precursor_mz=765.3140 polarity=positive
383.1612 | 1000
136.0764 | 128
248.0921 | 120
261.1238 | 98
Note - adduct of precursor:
[2M+H]+
Anyone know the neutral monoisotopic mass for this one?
382.1529
Deduce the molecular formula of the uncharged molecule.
C21H22N2O5
Predicted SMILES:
COc1ccccc1N1CC(C(=O)N2CCOc3cc(O)ccc3C2)CC1=O
Identity:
4-(8-hydroxy-2,3,4,5-tetrahydro-1,4-benzoxazepine-4-carbonyl)-1-(2-methoxyphenyl)pyrrolidin-2-one
MS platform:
Bruker timsTOF Pro 2
Energy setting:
40 eV
Collision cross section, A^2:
262.1
